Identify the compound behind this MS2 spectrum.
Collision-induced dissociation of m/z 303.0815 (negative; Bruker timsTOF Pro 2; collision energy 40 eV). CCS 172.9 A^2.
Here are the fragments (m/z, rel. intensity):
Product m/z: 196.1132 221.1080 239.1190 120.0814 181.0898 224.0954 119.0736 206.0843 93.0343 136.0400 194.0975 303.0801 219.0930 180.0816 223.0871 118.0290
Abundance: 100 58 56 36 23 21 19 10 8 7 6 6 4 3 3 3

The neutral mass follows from [M-H]- as 303.0815 + 1.0073 = 304.0888 Da.
Against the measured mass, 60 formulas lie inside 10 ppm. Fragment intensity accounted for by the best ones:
C8H22ClN4O2PS -0.6 ppm, 85%
C12H17FN2O4S -1.7 ppm, 100%
C15H16N2O3S +2.0 ppm, 100%
C13H21O4PS -3.4 ppm, 78%
Result: C15H16N2O3S (+2.0 ppm, RDBE 9). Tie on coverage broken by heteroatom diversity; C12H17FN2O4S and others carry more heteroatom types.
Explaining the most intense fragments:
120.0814 C8H10N-, loss of C7H5NO3S
119.0736 C8H9N-, loss of C7H6NO3S
118.0290 C7H4NO-, loss of C8H11NO2S
Product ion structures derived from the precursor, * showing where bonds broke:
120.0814 *Nc1cccc(CC)c1
119.0736 *Nc1cccc(CC)c1
118.0290 *c1ccc(C(N)=O)cc1
Record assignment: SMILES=c1(NS(=O)(=O)c2ccc(C(N)=O)cc2)cccc(CC)c1; formula=C15H16N2O3S
